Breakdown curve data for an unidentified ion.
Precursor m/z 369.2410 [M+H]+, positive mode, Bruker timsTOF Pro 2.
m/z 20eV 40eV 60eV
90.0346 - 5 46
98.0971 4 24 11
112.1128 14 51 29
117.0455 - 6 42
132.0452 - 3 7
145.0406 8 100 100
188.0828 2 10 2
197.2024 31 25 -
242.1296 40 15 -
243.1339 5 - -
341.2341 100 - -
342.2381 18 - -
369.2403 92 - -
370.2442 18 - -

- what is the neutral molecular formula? C20H28N6O
- Give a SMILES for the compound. O=C(c1ccccc1-n1cnnn1)N1CCCC(CN2CCCCCC2)C1
